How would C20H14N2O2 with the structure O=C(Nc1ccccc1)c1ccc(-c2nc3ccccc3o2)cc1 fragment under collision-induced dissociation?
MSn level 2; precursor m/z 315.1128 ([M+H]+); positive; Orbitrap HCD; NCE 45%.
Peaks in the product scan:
92.0492 13
120.0443 9
141.0695 3
194.0599 20
195.0678 15
196.0757 19
222.0550 100
315.1128 35
